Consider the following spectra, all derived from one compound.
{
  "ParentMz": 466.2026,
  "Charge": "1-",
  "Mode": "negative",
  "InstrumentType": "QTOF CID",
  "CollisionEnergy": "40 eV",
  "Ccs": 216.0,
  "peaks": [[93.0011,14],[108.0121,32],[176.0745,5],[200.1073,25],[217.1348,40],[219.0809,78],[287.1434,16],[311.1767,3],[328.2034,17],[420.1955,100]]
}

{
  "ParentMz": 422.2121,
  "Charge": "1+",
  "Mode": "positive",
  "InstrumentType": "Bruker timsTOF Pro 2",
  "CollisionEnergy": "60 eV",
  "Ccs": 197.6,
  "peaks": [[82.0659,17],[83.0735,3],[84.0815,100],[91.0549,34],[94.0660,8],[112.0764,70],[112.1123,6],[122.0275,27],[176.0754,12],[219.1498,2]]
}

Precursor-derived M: 421.2044 from 466.2026 as [M+HCOO]-; 421.2048 from 422.2121 as [M+H]+.
Question: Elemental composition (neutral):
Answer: C21H31N3O4S
Question: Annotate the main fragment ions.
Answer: from the [M+HCOO]- precursor, 420.1955 C21H30N3O4S-; 328.2034 C19H26N3O2-; 219.0809 C8H15N2O3S-; 217.1348 C13H17N2O-; 108.0121 C2H6NO2S-
Question: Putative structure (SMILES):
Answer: S(=O)(=O)(CC)N1CCC(C(=O)N2CCC(C(=O)NCc3ccccc3)CC2)CC1
